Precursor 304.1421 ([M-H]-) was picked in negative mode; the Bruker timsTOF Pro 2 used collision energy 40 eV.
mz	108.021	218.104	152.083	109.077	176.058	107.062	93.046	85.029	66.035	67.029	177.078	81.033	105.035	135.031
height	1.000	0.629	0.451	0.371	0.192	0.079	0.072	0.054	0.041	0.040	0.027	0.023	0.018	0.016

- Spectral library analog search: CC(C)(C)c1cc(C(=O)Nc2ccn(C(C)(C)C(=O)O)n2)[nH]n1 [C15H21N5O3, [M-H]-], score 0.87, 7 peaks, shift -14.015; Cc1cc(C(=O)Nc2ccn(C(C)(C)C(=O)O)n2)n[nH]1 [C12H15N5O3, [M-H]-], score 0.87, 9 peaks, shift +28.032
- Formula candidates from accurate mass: C14H19N5O3 (+1.9 ppm), C8H21F2N5O5 (-5.6 ppm), C12H16FN9 (-6.2 ppm), C12H18F3N5O (+9.9 ppm); 19 CHNOPSFCl formulas within 10 ppm
- What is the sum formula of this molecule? C14H19N5O3
- Which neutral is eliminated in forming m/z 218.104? C4H6O2
- Predicted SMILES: CC(C)(C(=O)O)n1ccc(NC(=O)c2ccn(C(C)C)n2)n1
